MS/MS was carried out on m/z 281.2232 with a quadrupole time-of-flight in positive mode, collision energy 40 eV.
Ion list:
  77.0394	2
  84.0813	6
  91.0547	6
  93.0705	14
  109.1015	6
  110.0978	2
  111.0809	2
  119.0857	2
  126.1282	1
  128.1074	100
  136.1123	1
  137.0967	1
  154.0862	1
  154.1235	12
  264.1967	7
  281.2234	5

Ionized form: [M+H]+
Best-fit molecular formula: C16H28N2O2
Identify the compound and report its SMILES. NC1CCCCCCC1C(=O)N1C2CCC1CC(O)C2
